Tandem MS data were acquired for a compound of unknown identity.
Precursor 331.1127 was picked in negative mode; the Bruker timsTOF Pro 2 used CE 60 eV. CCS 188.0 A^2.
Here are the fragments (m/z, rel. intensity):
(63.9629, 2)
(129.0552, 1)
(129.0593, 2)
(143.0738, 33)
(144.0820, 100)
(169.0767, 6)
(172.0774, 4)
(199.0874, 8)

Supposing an [M-H]- ion, M works out to 331.1127 + 1.0073 = 332.1200 Da.
Considering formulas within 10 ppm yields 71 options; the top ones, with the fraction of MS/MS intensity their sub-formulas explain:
C9H22ClFN6O2S +0.7 ppm, 100%
C17H20N2O3S +1.5 ppm, 100%
C11H21N6O2PS +4.7 ppm, 100%
Equal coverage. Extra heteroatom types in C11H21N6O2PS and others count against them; C17H20N2O3S stands (+1.5 ppm, RDBE 9).
Assigned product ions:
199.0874 C12H11N2O-, loss of C5H8O2S
172.0774 C11H10NO-, loss of C6H9NO2S
169.0767 C11H9N2-, loss of C6H10O3S
144.0820 C10H10N-, loss of C7H9NO3S
143.0738 C10H9N-, loss of C7H10NO3S
Putative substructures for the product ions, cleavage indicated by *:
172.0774 *C(=O)c1cc2c(C)cc(C)cc2[nH]1
144.0820 *c1cc2c(C)cc(C)cc2[nH]1
143.0738 *c1cc2c(C)cc(C)cc2[nH]1
ID: Cc1cc(C)c2cc(C(=O)N3CC(C4CS(=O)(=O)C4)C3)[nH]c2c1  FORMULA: C17H20N2O3S
